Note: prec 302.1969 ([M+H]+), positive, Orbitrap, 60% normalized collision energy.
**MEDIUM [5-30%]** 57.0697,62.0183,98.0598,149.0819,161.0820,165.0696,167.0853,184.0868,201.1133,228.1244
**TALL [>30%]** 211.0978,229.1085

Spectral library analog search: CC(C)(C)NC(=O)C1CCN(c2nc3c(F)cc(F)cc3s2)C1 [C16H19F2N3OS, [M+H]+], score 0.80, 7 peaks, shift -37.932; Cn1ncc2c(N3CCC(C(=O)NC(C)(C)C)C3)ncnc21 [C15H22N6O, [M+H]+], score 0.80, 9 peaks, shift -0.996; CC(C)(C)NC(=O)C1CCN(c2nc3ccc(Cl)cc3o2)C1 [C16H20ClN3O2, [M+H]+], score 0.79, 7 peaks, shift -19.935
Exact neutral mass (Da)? 301.1903
Candidate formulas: C16H23N5O (-2.1 ppm), C11H23F4N5 (+2.2 ppm), C15H27NO5 (+2.3 ppm), C8H25ClFN9 (-3.1 ppm); 5 CHNOPSFCl formulas within 5 ppm
Neutral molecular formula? C16H23N5O
Fragment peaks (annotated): 229.1085 C12H13N4O+, 228.1244 C12H14N5+, 211.0978 C12H11N4+, 98.0598 C5H8NO+, 57.0697 C4H9+
Which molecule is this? N-tert-butyl-1-{3-methyl-3H-imidazo[4,5-b]pyridin-2-yl}pyrrolidine-3-carboxamide
Report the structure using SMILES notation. Cn1c(N2CCC(C(=O)NC(C)(C)C)C2)nc2cccnc21
